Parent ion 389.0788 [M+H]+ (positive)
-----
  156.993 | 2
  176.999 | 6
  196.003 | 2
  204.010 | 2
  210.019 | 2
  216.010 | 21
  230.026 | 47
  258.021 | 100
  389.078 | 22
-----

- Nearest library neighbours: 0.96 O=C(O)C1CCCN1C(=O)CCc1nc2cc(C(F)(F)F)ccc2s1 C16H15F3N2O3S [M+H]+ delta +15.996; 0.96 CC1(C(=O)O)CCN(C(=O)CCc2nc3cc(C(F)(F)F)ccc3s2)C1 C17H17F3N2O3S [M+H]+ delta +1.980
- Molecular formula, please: C16H15F3N2O4S
- Formula, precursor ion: C16H16F3N2O4S+
- Annotate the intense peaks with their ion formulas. 258.021 C13H8NO3S+
- Compound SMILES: O=C(O)C1CN(C(=O)CCc2nc3cc(C(F)(F)F)ccc3s2)CCO1
- Which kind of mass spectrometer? Bruker timsTOF Pro 2
- Energy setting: 20/40/60 eV combined
- Collision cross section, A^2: 183.6
